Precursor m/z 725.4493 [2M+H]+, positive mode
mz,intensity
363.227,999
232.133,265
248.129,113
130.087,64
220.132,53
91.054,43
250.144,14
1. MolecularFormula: C20H30N2O4
2. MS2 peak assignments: 363.227 C20H31N2O4+, 248.129 C14H18NO3+, 232.133 C14H18NO2+, 220.132 C13H18NO2+, 130.087 C6H12NO2+, 91.054 C7H7+
3. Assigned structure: c1cc(CN2CC(C)OC(C)C2)ccc1C(=O)N(CC(=O)O)C(C)CC
4. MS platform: Bruker timsTOF Pro 2
5. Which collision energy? 20/40/60 eV combined
6. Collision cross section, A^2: 276.7
